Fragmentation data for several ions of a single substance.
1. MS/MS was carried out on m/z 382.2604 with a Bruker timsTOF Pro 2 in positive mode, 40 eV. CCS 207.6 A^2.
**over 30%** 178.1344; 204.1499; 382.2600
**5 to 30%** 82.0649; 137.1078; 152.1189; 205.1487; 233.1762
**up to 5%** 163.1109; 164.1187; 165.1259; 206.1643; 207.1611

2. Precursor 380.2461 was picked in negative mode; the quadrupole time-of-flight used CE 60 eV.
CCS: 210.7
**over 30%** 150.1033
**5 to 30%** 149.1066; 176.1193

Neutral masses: 381.2531 from 382.2604 as [M+H]+, 381.2534 from 380.2461 as [M-H]-.
{"formula": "C22H31N5O", "fragments": "from the [M-H]- precursor, 176.1193 C10H14N3-; 150.1033 C8H12N3-; 149.1066 C9H13N2-", "smiles": "c1ccc(NC(=O)CN2CCN(c3cc(C)nc(C(C)C)n3)CC2)c(CC)c1", "name": "N-(2-ethylphenyl)-2-{4-[6-methyl-2-(propan-2-yl)pyrimidin-4-yl]piperazin-1-yl}acetamide"}
